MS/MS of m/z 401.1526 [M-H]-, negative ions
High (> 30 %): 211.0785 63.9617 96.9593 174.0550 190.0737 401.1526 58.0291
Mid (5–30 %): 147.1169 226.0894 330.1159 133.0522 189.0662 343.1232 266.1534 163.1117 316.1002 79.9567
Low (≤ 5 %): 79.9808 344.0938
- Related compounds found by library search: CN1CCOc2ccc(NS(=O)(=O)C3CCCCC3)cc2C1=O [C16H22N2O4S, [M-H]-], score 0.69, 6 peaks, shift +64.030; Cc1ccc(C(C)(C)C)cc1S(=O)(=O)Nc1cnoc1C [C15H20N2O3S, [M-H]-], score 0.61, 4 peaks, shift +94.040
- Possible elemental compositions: C16H26F4N2O3S (-0.4 ppm), C18H27ClF4O3 (+3.5 ppm), C21H26N2O4S (-3.6 ppm), C16H24ClFN6O3 (+4.1 ppm); 64 CHNOPSFCl formulas within 5 ppm
- Assigned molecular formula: C21H26N2O4S
- Can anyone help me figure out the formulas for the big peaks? 211.0785 C11H15O2S-, 190.0737 C10H10N2O2-, 174.0550 C10H8NO2-, 96.9593 HO4S-, 63.9617 O2S-
- Canonical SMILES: Cc1c(C)c(C)c(S(=O)(=O)Nc2ccc3c(c2)C(=O)N(C)CCO3)c(C)c1C
- Instrument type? Orbitrap ID-X
- Collision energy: NCE 45%
